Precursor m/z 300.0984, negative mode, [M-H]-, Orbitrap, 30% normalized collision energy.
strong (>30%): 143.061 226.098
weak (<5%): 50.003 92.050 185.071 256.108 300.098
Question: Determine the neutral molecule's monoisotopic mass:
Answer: 301.1063
Question: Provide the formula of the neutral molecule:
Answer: C15H15N3O4
Question: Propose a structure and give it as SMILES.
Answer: O=C(NC1(C(=O)O)CCOC1)c1ccn(-c2ccccc2)n1
